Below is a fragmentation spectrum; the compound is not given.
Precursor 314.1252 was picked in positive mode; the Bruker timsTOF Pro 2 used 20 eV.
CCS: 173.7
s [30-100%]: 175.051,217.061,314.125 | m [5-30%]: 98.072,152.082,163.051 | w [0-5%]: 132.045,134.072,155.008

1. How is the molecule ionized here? [M+H]+
2. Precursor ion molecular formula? C15H16N5O3+
3. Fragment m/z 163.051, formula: C8H7N2O2+
4. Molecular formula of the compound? C15H15N5O3
5. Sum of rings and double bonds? 11
6. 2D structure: Cn1nccc1NC(=O)CCn1c(=O)[nH]c(=O)c2ccccc21
7. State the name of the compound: 3-(2,4-dioxo-1,2,3,4-tetrahydroquinazolin-1-yl)-N-(1-methyl-1H-pyrazol-5-yl)propanamide
